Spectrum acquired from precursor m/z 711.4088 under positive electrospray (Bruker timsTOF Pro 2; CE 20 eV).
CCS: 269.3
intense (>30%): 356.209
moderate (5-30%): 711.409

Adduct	[2M+H]+
Formula	C19H25N5O2
Fragments	356.209 C19H26N5O2+
